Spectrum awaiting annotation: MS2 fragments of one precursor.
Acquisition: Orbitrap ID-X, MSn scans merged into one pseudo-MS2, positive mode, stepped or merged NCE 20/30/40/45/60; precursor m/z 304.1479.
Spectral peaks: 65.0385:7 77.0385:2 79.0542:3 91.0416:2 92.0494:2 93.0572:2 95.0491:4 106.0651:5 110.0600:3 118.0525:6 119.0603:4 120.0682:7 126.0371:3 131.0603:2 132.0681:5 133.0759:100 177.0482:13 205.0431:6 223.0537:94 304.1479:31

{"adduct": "[M+H]+", "neutral_mass": "303.1405", "precursor_ion": "C16H22N3OS+", "formula": "C16H21N3OS", "groups": "amide; piperidine; thiazole", "smiles": "Cc1ccc(-c2nc(C(=O)N3CCCCC3C)cs2)n1C"}
